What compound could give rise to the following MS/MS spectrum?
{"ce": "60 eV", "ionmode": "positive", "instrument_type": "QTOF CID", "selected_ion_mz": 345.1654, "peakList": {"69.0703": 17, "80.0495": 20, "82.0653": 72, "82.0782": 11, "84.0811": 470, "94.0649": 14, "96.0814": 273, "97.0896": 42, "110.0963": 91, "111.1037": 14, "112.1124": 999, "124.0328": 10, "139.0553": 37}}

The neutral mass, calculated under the [M+H]+ assumption, is 345.1654 - 1.0073 = 344.1581 Da.
Taking C16H25FN2O3S from the 60 candidates at 10 ppm (+3.3 ppm error, RDBE 5).
Peak-by-peak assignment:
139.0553 C8H8FO+, loss of C8H18N2O2S
112.1124 C7H14N+, loss of C9H12FNO3S
110.0963 C7H12N+, loss of C9H14FNO3S
97.0896 C6H11N+, loss of C10H15FNO3S
96.0814 C6H10N+, loss of C10H16FNO3S
84.0811 C5H10N+, loss of C11H16FNO3S; tetrahydropyridinium (piperidine type)
82.0653 C5H8N+, loss of C11H18FNO3S
Match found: C16H25FN2O3S / CCN1CCC(N(C)S(=O)(=O)c2ccc(OC)c(F)c2C)CC1
